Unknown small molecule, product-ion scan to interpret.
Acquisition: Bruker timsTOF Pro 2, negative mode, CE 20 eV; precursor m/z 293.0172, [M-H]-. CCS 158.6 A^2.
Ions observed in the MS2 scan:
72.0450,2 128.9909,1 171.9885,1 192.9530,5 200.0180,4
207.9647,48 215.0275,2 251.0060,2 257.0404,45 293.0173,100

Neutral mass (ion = [M-H]-): 293.0172 + 1.0073 = 294.0245 Da.
At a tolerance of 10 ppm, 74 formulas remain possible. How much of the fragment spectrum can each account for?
C10H12ClFN2O3S +1.2 ppm, 100%
C10H10Cl2F2N4 -2.0 ppm, 94%
C9H11ClN2O7 -3.4 ppm, 99%
C5H13Cl2FN6OS +4.1 ppm, 100%
C7H10ClF3N2O5 +4.9 ppm, 99%
Candidates C10H12ClFN2O3S and C5H13Cl2FN6OS share identical fragment coverage; final call C10H12ClFN2O3S (+1.2 ppm, RDBE 5).
Major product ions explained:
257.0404 C10H10FN2O3S-, loss of hydrogen chloride (ClH)
207.9647 C6H4ClFNO2S-, loss of C4H7NO
200.0180 C8H7FNO2S-, loss of C2H4ClNO
192.9530 C6H3ClFO2S-, loss of C4H8N2O
Which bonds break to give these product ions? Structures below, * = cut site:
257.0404 *c1cc(F)ccc1S(=O)(=O)NCCC(=O)NC
207.9647 *NS(=O)(=O)c1ccc(F)cc1Cl
200.0180 *CCNS(=O)(=O)c1ccc(F)cc1*
192.9530 *S(=O)(=O)c1ccc(F)cc1Cl
The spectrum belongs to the C10H12ClFN2O3S compound CNC(=O)CCNS(=O)(=O)c1ccc(F)cc1Cl.
